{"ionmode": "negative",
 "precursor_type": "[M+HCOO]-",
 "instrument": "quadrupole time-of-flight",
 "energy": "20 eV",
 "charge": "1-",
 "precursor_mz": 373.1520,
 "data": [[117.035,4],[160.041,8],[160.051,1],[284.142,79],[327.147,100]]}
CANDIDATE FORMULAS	C16H28Cl2F2 (+0.6 ppm), C17H20N4O3 (+0.8 ppm), C10H25FN6OS2 (+6.9 ppm), C14H30ClO4P (-9.8 ppm); 45 CHNOPSFCl formulas within 10 ppm
FORMULA	C17H20N4O3
SMILES	O=C(Nc1cnn(CC2CCCO2)c1)NC1COc2ccccc21
